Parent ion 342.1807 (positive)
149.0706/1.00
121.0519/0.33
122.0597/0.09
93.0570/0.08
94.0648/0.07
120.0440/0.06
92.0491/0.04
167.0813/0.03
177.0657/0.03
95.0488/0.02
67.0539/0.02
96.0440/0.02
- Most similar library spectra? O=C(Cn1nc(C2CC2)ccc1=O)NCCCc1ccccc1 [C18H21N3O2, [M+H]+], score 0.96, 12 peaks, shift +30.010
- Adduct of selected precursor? [M+H]+
- Molecule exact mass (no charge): 341.1739
- What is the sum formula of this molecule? C19H23N3O3
- Assigned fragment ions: 149.0706 C8H9N2O+, 121.0519 C7H7NO+, 120.0440 C7H6NO+
- SMILES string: Cc1cc(C)cc(OCCNC(=O)Cn2nc(C3CC3)ccc2=O)c1
- Which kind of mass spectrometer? Orbitrap ID-X
- Which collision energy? 60% (normalized)
